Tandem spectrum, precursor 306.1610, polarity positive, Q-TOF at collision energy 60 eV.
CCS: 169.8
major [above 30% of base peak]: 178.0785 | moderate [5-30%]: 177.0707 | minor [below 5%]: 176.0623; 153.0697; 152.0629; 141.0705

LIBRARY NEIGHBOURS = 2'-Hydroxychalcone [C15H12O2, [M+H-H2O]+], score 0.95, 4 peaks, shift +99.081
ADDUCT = [M+H]+
NEUTRAL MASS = 305.1528
CANDIDATE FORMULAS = C7H22F2N7O2P (-1.1 ppm), C8H22ClF2N7O (-1.7 ppm), C19H19N3O (+3.0 ppm), C9H17F2N9O (+4.3 ppm); 21 CHNOPSFCl formulas within 10 ppm
FORMULA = C19H19N3O
FRAGMENTS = 178.0785 C14H10+, 177.0707 C14H9+, 152.0629 C12H8+
SMILES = CC(=O)NCc1ccccc1-c1ccc(Cn2ccnc2)cc1
